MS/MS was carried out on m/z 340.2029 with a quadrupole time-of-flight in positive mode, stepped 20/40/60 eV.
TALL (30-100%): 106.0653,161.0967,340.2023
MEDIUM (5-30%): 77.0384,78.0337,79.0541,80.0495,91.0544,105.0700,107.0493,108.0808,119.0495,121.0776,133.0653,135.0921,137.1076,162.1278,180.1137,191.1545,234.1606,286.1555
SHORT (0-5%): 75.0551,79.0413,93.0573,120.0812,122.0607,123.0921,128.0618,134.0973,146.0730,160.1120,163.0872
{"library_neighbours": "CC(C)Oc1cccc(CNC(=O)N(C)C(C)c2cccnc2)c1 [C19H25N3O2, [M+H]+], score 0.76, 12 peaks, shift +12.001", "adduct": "[M+H]+", "candidate_formulas": "C18H30NO3P (-2.1 ppm), C19H30ClNO2 (-2.6 ppm), C20H25N3O2 (+2.8 ppm), C13H22FN9O (+7.3 ppm), C15H23F2N7 (-7.9 ppm); 29 CHNOPSFCl formulas within 10 ppm", "formula": "C20H25N3O2", "diagnostic_ions": "91.0544 = benzyl/tropylium; 77.0384 = phenyl", "smiles": "CC(c1cccnc1)N(C)C(=O)NCc1ccccc1OCC1CC1"}
